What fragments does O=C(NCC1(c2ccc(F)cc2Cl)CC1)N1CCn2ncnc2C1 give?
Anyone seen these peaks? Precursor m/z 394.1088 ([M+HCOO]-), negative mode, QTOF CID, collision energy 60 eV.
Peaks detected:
68.025, 112; 81.033, 1000; 82.040, 155; 93.020, 36; 96.057, 149; 121.053, 84; 123.068, 669; 204.023, 22
CCS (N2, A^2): 183.9
